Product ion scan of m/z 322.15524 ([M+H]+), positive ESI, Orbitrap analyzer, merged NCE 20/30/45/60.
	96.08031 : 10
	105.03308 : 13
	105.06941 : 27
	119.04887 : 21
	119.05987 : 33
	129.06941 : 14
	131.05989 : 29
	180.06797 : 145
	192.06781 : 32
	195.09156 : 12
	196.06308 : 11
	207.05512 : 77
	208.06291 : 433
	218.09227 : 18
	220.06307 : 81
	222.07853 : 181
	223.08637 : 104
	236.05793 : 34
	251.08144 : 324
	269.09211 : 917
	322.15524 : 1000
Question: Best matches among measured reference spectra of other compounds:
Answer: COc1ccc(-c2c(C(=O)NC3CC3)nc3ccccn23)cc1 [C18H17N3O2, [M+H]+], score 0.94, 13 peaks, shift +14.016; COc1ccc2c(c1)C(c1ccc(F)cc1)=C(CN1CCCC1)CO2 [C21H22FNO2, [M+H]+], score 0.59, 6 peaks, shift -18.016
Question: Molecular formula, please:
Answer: C19H19N3O2
Question: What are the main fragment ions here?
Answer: 251.08144 C15H11N2O2+; 223.08637 C14H11N2O+; 222.07853 C14H10N2O+; 208.06291 C13H8N2O+; 180.06797 C12H8N2+
Question: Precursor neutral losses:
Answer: C4H9N (pyrrolidine) to 251.08144
Question: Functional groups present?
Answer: amide, methoxy, benzene ring, pyridine, pyrrolidine, imidazole
Question: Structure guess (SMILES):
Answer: n12ccccc1nc(C(=O)N1CCCC1)c2-c1ccc(OC)cc1
Question: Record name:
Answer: 1-[3-(4-METHOXYPHENYL)IMIDAZO[1,2-A]PYRIDINE-2-CARBONYL]PYRROLIDINE
